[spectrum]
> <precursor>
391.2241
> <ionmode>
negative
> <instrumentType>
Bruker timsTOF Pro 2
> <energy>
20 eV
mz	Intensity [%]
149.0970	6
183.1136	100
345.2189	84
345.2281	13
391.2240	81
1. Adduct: [M+HCOO]-
2. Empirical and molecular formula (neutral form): C20H30N2O3
3. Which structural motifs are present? alcohol, urea, benzene ring
4. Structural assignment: CC(O)CC(CNC(=O)NC1CCCC2OCCC12)c1ccccc1
